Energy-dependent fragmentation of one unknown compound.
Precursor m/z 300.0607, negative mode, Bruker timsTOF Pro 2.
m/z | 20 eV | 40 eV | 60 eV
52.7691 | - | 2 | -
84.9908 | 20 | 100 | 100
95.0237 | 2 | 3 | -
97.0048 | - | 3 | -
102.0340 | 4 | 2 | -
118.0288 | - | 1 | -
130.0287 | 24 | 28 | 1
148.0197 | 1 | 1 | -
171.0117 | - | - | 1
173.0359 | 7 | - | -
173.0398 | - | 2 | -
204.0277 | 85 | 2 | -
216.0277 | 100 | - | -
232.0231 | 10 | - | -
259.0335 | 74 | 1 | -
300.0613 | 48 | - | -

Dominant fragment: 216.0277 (C9H5F3NO2-) at low energy, 84.9908 (CF3O-) at high energy.
ADDUCT	[M-H]-
FORMULA	C12H10F3N3O3
SMILES	Cc1noc(CNC(=O)c2cccc(OC(F)(F)F)c2)n1
